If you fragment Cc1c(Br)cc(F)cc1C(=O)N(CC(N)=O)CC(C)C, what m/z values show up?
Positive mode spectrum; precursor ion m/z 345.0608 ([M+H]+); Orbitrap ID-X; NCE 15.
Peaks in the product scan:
strong (>30%): 200.9710 214.9505 [C8H5BrFO+] 300.0397 [C13H16BrFNO+] 328.0344 [C14H16BrFNO2+]
